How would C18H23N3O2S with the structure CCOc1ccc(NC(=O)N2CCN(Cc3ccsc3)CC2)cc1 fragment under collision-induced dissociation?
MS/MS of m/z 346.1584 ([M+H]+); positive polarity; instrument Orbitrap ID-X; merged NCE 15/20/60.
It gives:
# s (above 30% of base peak)
97.0102 [C5H5S+] 183.0950 [C9H15N2S+]
# m (5-30%)
85.0756 [C4H9N2+]
